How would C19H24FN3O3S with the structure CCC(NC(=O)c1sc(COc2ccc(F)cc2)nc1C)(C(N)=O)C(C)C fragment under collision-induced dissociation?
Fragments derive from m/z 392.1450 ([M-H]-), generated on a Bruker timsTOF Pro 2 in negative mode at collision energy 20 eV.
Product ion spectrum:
[111.025, 10]|[126.043, 8]|[150.036, 13]|[169.099, 100]|[222.040, 15]
[281.121, 9]|[392.145, 97]
